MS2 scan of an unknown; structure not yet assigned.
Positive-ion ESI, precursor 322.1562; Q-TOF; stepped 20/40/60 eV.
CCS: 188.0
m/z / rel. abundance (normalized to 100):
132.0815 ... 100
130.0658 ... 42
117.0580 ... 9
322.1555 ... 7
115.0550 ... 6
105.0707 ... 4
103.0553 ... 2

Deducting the [M+H]+ adduct from the precursor gives 322.1562 - 1.0073 = 321.1489 Da.
33 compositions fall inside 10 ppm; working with C19H19N3O2 (+3.7 ppm; RDBE 12).
Identify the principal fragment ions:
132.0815 C9H10N+, loss of C10H10N2O2
130.0658 C9H8N+, loss of C10H12N2O2
117.0580 C8H7N+, loss of C11H13N2O2
115.0550 C9H7+, loss of C10H13N3O2
105.0707 C8H9+, loss of C11H11N3O2
Cleaved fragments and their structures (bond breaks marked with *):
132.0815 *C1Cc2ccccc2CN1
130.0658 *C1Cc2ccccc2CN1
117.0580 *Cc1ccccc1CN*
105.0707 *Cc1ccccc1C*
All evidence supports C19H19N3O2 with the connectivity O=C1CCc2ccc(NC(=O)C3Cc4ccccc4CN3)cc2N1.
